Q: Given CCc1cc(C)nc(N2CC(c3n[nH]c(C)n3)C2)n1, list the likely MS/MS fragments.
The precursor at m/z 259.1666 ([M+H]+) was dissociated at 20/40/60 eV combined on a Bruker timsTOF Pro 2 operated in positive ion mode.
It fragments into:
77.040 / 2, 94.066 / 12, 108.082 / 3, 110.072 / 17 = C5H8N3+, 121.077 / 8 = C7H9N2+, 122.073 / 6 = C6H8N3+, 135.080 / 2 = C7H9N3+, 138.103 / 4 = C7H12N3+, 150.103 / 63 = C8H12N3+, 162.103 / 3 = C9H12N3+, 176.119 / 5 = C10H14N3+, 259.168 / 100 = C13H19N6+
